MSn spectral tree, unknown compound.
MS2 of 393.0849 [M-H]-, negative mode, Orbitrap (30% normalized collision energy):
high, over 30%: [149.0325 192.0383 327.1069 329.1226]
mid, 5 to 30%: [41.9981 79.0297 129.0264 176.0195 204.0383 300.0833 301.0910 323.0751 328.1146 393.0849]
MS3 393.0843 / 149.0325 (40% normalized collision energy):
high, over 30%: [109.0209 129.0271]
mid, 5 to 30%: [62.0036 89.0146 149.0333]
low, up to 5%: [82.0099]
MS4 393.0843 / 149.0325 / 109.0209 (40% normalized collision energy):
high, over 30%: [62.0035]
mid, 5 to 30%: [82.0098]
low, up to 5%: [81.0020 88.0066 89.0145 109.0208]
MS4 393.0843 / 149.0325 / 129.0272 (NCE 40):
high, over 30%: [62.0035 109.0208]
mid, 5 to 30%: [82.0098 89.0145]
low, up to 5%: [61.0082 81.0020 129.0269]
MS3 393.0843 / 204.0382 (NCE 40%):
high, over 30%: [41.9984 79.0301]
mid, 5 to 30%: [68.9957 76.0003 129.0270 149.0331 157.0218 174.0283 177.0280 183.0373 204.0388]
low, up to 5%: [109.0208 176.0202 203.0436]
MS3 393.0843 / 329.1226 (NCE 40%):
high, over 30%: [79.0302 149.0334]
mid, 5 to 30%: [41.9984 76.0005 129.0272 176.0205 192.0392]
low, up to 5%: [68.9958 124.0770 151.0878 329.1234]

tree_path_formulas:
C14H16F3N4O4S-, minus C9H12N2O4S gives C5H4F3N2-, minus F2H2 gives C5H2FN2-
C14H16F3N4O4S-, minus C9H12N2O4S gives C5H4F3N2-, minus FH gives C5H3F2N2-
C14H16F3N4O4S-, minus O2S gives C14H16F3N4O2-
Provide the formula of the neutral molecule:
C14H17F3N4O4S
SMILES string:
Cc1c(C(=O)N2CC3(C2)C(C(=O)NC)CCS3(=O)=O)n[nH]c1C(F)(F)F
